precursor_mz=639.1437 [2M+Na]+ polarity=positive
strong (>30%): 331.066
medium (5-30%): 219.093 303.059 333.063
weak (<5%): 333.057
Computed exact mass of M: 308.0766
So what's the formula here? C13H16N4OS2
What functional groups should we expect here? amide, thiazole
Predicted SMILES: Cc1nc2c(s1)CCCC2CN(C)C(=O)c1csnn1
Instrument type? Bruker timsTOF Pro 2
Which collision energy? 20/40/60 eV combined
Collision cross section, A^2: 235.2
